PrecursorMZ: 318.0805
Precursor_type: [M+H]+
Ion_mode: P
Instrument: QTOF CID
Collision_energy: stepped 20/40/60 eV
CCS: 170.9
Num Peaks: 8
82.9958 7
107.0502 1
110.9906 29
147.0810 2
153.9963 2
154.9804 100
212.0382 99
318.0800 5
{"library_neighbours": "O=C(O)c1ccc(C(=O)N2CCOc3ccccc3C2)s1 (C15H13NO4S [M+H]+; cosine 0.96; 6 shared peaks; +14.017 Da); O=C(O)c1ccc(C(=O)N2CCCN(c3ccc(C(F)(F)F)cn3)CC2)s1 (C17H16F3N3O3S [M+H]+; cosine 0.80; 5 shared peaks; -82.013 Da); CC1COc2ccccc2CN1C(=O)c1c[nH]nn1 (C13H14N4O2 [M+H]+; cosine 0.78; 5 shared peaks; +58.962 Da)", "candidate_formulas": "C8H17ClFN5O3S (+2.4 ppm), C13H14ClF2N3O2 (-3.3 ppm), C16H15NO4S (+3.3 ppm); 55 CHNOPSFCl formulas within 10 ppm", "formula": "C16H15NO4S", "precursor_ion": "C16H16NO4S+", "fragments": "212.0382 C9H10NO3S+, 154.9804 C6H3O3S+, 110.9906 C5H3OS+", "smiles": "CC1COc2ccccc2CN1C(=O)c1ccc(C(=O)O)s1"}
